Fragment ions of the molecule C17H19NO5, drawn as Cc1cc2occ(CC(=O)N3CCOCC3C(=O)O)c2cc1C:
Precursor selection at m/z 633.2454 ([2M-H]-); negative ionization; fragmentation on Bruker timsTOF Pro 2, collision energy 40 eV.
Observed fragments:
[203.0716, 100]
[130.0508, 77] C5H8NO3-
[316.1207, 54] C17H18NO5-
[272.1301, 27] C16H18NO3-
[185.0616, 7] C12H9O2-
